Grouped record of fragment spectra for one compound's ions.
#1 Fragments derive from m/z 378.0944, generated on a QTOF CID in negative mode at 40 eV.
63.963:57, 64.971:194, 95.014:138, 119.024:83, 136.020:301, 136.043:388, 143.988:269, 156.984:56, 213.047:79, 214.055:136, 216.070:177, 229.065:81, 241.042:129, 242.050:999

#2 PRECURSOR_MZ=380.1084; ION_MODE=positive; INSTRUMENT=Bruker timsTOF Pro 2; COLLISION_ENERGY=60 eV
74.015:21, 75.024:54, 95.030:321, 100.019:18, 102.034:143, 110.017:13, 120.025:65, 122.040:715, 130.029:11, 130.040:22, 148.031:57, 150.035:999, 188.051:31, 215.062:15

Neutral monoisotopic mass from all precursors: 379.1017 from 378.0944 as [M-H]-; 379.1011 from 380.1084 as [M+H]+.
Formula	C17H18FN3O4S
Fragments	from the [M+H]+ precursor, 150.035 C8H5FNO+, 122.040 C7H5FN+, 120.025 C7H3FN+, 102.034 C7H4N+
Smiles	CCN(CC)S(=O)(=O)c1ccc(=O)n(Cc2nc3cc(F)ccc3o2)c1
Name	N,N-diethyl-1-[(5-fluoro-1,3-benzoxazol-2-yl)methyl]-6-oxo-1,6-dihydropyridine-3-sulfonamide
